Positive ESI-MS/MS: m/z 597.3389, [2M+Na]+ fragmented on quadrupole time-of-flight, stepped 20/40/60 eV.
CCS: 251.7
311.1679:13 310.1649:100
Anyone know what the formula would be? C15H21N5O. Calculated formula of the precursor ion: C30H42N10NaO2+. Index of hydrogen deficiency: 8.
